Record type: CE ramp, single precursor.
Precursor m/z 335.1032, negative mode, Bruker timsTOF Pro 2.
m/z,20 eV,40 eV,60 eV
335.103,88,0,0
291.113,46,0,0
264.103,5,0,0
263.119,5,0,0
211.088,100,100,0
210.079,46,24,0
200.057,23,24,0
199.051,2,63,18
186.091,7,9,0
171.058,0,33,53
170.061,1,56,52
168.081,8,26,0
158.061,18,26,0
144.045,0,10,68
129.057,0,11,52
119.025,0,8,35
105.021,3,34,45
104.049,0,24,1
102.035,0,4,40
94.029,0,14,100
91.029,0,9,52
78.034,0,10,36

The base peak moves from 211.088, C13H11N2O-, at the lowest energy to 94.029, C5H4NO-, at the highest.
{"adduct": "[M-H]-", "fragments": "291.113 C18H15N2O2-, 211.088 C13H11N2O-, 199.051 C11H7N2O2-, 171.058 C10H7N2O-, 168.081 C12H10N-, 144.045 C9H6NO-, 119.025 C6H3N2O-, 104.049 C7H6N-", "formula": "C19H16N2O4", "smiles": "O=C(O)c1cccc(C(=O)N(Cc2ccccc2)Cc2ccco2)n1"}
